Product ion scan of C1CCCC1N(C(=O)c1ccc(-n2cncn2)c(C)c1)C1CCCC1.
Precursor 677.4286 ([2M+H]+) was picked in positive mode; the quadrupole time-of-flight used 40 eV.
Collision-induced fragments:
203.092 3 C10H11N4O+
271.156 23 C15H19N4O+
339.218 100 C20H27N4O+
Collision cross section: 268.9
